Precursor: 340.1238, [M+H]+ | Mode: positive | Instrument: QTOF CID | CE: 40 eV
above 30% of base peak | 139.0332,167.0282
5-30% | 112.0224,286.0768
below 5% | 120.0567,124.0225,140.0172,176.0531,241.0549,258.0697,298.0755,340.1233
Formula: C17H17N5OS
Smiles: Cc1csc(-c2cnc(C=Cc3ccnn3CC3CC3)[nH]c2=O)n1
